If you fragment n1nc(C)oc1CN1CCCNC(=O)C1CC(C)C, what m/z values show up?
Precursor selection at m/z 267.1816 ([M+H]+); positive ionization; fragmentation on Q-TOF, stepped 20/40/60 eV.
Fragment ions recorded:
mz:70.064 int:4 C4H8N+
mz:72.082 int:2 C4H10N+
mz:82.064 int:4 C5H8N+
mz:97.039 int:3 C4H5N2O+
mz:98.059 int:4 C5H8NO+
mz:98.096 int:9 C6H12N+
mz:100.112 int:22 C6H14N+
mz:112.112 int:40 C7H14N+
mz:126.129 int:2 C8H16N+
mz:127.088 int:4 C6H11N2O+
mz:140.082 int:23 C6H10N3O+
mz:155.155 int:100 C9H19N2+
mz:183.151 int:14 C10H19N2O+
mz:196.148 int:3
mz:239.187 int:19 C12H23N4O+
CCS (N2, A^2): 161.1
